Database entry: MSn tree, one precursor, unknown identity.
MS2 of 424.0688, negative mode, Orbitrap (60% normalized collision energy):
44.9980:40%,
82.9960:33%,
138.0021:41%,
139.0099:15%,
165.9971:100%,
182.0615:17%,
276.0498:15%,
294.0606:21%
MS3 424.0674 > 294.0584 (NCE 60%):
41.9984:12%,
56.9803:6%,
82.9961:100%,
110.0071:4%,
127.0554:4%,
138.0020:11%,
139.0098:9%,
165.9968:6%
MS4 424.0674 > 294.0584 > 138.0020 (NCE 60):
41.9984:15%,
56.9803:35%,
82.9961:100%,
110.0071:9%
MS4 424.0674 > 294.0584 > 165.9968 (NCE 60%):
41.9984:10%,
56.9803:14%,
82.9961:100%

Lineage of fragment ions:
C22H18NO4S2- -(C5H6O2S)-> C17H12NO2S- -(C11H8O)-> C6H4NOS-
C22H18NO4S2- -(C5H6O2S)-> C17H12NO2S- -(C10H8)-> C7H4NO2S-
ADDUCT: [M+HCOO]-
FORMULA: C21H17NO2S2
SMILES: O=C(NCC(O)(c1ccsc1)c1cccs1)c1cccc2ccccc12
